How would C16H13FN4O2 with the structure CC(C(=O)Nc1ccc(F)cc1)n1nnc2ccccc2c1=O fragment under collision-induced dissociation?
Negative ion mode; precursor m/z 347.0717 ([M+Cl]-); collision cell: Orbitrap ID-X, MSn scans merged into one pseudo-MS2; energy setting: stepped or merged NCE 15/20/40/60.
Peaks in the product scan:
mz;relative abundance;label
311.0936;78;C16H12FN4O2-
146.0610;46;C9H8NO-
146.0359;25;C7H4N3O-
133.0407;47;
132.0329;33;
131.0376;100;
118.0300;14;C7H4NO-
90.0349;12;C6H4N-
44.9977;31;
